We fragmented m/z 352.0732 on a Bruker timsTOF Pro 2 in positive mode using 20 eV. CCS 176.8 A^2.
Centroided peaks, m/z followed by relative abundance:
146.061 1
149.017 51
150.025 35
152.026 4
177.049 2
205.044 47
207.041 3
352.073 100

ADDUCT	[M+H]+
CANDIDATE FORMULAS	C11H10FN9O2S (-0.8 ppm), C16H12F3N3OS (+1.7 ppm), C9H16ClF2N3O7 (+4.1 ppm), C8H17ClF2N5O4P (-4.4 ppm), C12H19Cl2N5OS (-8.0 ppm); 112 CHNOPSFCl formulas within 10 ppm
FORMULA	C16H12F3N3OS
FRAGMENTS	205.044 C10H9N2OS+; 150.025 C7H6N2S+
SMILES	c1cc(F)c(F)c(F)c1NC(=O)C(C)Sc1ncc2ccccn12
